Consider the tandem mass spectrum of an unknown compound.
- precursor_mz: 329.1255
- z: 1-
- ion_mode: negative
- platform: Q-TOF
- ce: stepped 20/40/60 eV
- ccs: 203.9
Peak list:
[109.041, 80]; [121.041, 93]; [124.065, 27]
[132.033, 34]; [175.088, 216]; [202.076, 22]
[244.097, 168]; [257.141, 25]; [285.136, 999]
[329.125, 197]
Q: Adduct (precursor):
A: [M-H]-
Q: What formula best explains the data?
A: C16H18N4O4
Q: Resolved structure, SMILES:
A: CC(C)C(NC(=O)c1ccc(C(=O)O)cn1)c1nc(C2CC2)no1
